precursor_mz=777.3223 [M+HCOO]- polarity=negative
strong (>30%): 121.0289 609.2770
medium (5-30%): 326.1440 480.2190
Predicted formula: C36H44N8O9
For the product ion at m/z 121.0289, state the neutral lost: C30H40N8O9
Which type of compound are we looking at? Amino acids, peptides, and analogues
Biosynthetic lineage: Amino acids and Peptides; Oligopeptides; Cyclic peptides
Assigned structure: c1(O)ccc(C(O)C2NC(=O)CNC(=O)C(C(C)C)NC(=O)CNC(=O)C3CCCN3C(=O)C(Cc3c[nH]c4ccccc34)NC(=O)CNC2=O)cc1
Which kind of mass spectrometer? Orbitrap ID-X
CE: 20% (normalized)
